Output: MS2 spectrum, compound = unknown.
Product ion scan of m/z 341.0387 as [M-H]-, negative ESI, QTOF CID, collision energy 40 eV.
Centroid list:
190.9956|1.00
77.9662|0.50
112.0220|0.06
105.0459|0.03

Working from [M-H]-: M = 341.0387 + 1.0073 = 342.0460 Da.
Taking C12H14N4O4S2 from the 132 candidates at 10 ppm (+1.0 ppm error, RDBE 8).
Candidate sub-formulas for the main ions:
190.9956 C5H7N2O2S2-, loss of C7H6N2O2
112.0220 C5H6NS-, loss of C7H7N3O4S
105.0459 C6H5N2-, loss of C6H8N2O4S2
77.9662 NO2S-, loss of C12H13N3O2S
Portions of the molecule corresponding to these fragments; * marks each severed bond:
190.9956 *NS(=O)(=O)c1cnc(CC)s1
112.0220 *c1cnc(CC)s1
105.0459 *C(*)Cc1ncccn1
77.9662 *NS(*)(=O)=O
Conclusion: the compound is CCc1ncc(S(=O)(=O)NC(Cc2ncccn2)C(=O)O)s1, formula C12H14N4O4S2.
